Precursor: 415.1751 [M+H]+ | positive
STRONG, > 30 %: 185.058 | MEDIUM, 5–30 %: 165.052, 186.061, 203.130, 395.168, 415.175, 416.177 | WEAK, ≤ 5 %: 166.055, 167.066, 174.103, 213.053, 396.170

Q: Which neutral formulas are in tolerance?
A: C17H33ClFN2O2PS (+1.3 ppm), C22H21F3N4O (+2.6 ppm), C20H31Cl2F3O (-6.2 ppm), C21H29ClF2N2S (-7.2 ppm); 149 CHNOPSFCl formulas within 10 ppm
Q: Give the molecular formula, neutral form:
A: C22H21F3N4O
Q: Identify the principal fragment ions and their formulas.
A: 395.168 C22H21F2N4O+, 185.058 C10H8F3+, 165.052 C10H7F2+
Q: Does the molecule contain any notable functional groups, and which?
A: amide, benzene ring, pyridine, piperidine, trifluoromethyl
Q: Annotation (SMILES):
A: O=C(N1CCCC(c2nnc3ccccn23)C1)C1(c2cccc(C(F)(F)F)c2)CC1
Q: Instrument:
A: Bruker timsTOF Pro 2
Q: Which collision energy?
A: 40 eV
Q: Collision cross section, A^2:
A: 183.7
